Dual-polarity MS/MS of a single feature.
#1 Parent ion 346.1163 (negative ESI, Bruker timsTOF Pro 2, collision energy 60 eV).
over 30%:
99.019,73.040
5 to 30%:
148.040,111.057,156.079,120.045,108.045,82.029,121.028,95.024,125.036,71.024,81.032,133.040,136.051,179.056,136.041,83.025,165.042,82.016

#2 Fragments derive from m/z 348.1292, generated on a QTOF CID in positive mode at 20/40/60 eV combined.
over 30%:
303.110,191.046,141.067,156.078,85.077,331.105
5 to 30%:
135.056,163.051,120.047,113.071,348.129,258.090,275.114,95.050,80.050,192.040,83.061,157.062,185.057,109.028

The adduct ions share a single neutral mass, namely 347.1236 from 346.1163 as [M-H]-; 347.1219 from 348.1292 as [M+H]+.
FORMULA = C15H17N5O5
FRAGMENTS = from the [M+H]+ precursor, 303.110 C14H15N4O4+; 191.046 C9H7N2O3+; 156.078 C6H10N3O2+; 141.067 C6H9N2O2+; 85.077 C4H9N2+
SMILES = Cc1occc1-c1cc(NC(=O)N2CCN(CC(N)=O)C(=O)C2)no1
